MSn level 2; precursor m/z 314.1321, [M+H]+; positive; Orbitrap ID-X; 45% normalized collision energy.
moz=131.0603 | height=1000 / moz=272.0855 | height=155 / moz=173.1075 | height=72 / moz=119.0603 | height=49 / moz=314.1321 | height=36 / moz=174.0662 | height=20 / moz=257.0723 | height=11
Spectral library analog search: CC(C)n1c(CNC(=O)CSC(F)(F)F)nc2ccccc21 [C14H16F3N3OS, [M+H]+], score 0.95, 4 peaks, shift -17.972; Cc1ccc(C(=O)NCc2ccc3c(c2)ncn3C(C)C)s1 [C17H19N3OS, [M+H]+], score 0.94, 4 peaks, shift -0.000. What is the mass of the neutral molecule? 313.1249. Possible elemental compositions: C17H19N3OS (-0.2 ppm), C16H21ClFNO2 (+1.1 ppm), C9H21ClFN7S (-1.1 ppm), C14H17F2N3O3 (+3.3 ppm), C19H20ClNO (+4.7 ppm); 15 CHNOPSFCl formulas within 5 ppm. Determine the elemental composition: C17H19N3OS. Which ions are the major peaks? 272.0855 C14H14N3OS+; 173.1075 C11H13N2+; 131.0603 C8H7N2+; 119.0603 C7H7N2+. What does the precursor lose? C3H6 (propene) to 272.0855. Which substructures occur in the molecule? amide; benzene ring; thiophene; imidazole. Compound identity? N-{[1-(PROPAN-2-YL)-1H-1,3-BENZODIAZOL-5-YL]METHYL}-2-(THIOPHEN-3-YL)ACETAMIDE. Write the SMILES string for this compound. n1(C(C)C)cnc2cc(CNC(=O)Cc3ccsc3)ccc21.
